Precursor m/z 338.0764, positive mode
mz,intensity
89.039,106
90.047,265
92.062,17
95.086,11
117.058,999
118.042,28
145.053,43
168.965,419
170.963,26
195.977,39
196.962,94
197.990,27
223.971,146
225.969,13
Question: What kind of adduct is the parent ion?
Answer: [M+H]+
Question: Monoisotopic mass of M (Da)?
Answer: 337.0677
Question: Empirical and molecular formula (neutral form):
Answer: C16H20BrNO2
Question: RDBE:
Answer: 7
Question: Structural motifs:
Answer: amide; alcohol; benzene ring; aryl bromide
Question: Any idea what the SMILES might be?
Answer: CC1(C)C(O)CC1CC(=O)N1Cc2ccc(Br)cc2C1
Question: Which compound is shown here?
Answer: 1-(5-bromo-2,3-dihydro-1H-isoindol-2-yl)-2-(3-hydroxy-2,2-dimethylcyclobutyl)ethan-1-one
Question: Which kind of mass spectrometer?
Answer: Bruker timsTOF Pro 2
Question: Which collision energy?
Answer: 60 eV
